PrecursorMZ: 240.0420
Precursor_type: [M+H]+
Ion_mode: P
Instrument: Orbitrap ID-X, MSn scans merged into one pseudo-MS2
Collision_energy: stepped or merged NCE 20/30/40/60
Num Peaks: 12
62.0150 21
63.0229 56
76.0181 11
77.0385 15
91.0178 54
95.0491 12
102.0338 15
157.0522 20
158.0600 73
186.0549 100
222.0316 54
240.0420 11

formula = C11H10ClNO3
smiles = O=C(O)c1ccc(Cl)c(N2CCCC2=O)c1
